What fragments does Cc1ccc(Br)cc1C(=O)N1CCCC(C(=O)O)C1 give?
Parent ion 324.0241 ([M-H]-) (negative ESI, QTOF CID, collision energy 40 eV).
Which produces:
78.918:100 [Br-];168.965:5 [C7H6Br-];280.035:8 [C13H15BrNO-];324.028:3 [C14H15BrNO3-]
CCS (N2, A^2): 178.2
